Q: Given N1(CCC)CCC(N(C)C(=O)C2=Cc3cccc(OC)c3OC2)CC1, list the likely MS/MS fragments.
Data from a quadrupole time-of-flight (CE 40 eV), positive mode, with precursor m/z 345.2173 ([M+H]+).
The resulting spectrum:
# M/Z	RA	annotation
84.081	0.04	C5H10N+
98.097	0.03	C6H12N+
115.055	0.13	C9H7+
118.042	0.03	C8H6O+
126.128	0.49	C8H16N+
145.066	0.08	C10H9O+
146.037	0.04	C9H6O2+
161.060	0.41	C10H9O2+
189.055	1.00	C11H9O3+
CCS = 191.8
